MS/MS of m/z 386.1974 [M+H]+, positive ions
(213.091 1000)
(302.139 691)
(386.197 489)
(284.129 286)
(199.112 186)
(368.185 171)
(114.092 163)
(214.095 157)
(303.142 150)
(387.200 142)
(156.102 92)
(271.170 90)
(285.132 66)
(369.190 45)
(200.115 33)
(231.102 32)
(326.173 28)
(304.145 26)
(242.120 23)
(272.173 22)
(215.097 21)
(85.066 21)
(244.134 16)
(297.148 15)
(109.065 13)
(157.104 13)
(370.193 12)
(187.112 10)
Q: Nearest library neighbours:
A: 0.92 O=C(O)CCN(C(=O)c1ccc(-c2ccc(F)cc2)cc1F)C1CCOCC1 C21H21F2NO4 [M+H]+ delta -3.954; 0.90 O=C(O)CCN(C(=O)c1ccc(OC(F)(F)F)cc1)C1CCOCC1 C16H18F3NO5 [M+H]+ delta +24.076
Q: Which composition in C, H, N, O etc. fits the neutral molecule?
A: C22H27NO5
Q: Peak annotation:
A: 302.139 C17H20NO4+; 284.129 C17H18NO3+; 213.091 C14H13O2+
Q: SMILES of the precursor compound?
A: CC(C)c1cccc(-c2ccc(C(=O)N(CCC(=O)O)C3CCOCC3)o2)c1
Q: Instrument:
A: Bruker timsTOF Pro 2
Q: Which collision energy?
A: 20 eV
Q: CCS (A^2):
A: 196.2
